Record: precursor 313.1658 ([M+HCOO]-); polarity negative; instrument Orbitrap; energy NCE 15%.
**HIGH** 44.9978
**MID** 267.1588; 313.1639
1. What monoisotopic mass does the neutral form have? 268.1675
2. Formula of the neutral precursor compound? C15H24O4
3. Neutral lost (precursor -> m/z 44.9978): C15H24O4
4. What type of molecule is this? Prenol lipids
5. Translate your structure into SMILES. CC1(C)CC2C(C1)C1(C)CC13C(O)OCC3(O)C2O
